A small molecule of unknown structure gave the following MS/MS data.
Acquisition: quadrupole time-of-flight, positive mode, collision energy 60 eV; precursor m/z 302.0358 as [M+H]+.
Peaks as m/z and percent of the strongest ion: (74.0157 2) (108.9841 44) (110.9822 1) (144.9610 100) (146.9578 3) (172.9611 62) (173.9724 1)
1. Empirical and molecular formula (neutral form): C13H13Cl2NO3
2. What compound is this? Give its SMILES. O=C(O)C1CCCN(C(=O)c2c(Cl)cccc2Cl)C1
